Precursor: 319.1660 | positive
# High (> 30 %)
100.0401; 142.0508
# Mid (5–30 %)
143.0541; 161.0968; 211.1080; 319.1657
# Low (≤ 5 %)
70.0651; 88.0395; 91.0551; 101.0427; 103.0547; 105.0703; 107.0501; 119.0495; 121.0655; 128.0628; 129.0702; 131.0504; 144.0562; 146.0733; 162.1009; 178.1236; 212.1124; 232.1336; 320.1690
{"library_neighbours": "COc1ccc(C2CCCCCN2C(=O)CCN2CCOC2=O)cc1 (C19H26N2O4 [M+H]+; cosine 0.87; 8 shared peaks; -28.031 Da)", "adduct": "[M+H]+", "formula": "C17H22N2O4", "fragments": "161.0968 C11H13O+, 142.0508 C6H8NO3+, 100.0401 C4H6NO2+", "smiles": "C(CN1CCOC1=O)C(=O)N1CCCC1c1ccc(OC)cc1", "instrument": "Bruker timsTOF Pro 2", "collision_energy": "stepped 20/40/60 eV", "ccs": "174.9"}
